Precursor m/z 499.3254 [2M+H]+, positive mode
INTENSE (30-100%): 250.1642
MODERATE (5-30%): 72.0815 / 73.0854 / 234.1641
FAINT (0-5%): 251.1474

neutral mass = 249.1590
formula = C12H19N5O
precursor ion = C24H39N10O2+
fragments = 250.1642 C12H20N5O+, 72.0815 C4H10N+
smiles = CC(C)c1cc(-c2nc(C(N)C(C)C)no2)n[nH]1
instrument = Bruker timsTOF Pro 2
collision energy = 20 eV
ccs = 229.5
